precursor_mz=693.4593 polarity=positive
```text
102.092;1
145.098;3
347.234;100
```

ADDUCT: [2M+H]+
FORMULA: C20H30N2O3
PRECURSOR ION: C40H61N4O6+
FRAGMENTS: 347.234 C20H31N2O3+
GROUPS: alcohol; urea; benzene ring
SMILES: O=C(NC1CCOCC1)NC(c1ccccc1)C1(CO)CCCCC1
INSTRUMENT: Bruker timsTOF Pro 2
COLLISION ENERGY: 20 eV
CCS: 269.9
